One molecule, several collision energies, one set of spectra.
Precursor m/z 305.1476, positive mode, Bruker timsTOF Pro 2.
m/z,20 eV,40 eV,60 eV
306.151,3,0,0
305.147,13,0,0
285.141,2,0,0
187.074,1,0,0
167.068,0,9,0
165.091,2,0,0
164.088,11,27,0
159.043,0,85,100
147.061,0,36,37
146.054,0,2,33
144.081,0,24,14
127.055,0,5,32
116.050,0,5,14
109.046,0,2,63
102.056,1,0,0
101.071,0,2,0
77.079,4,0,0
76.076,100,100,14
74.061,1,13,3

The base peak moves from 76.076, C3H10NO+, at the lowest energy to 159.043, C8H6F3+, at the highest.
1. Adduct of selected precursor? [M+H]+
2. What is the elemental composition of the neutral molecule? C14H19F3N2O2
3. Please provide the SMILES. CC(Cc1ccccc1C(F)(F)F)NC(=O)N(C)CCO
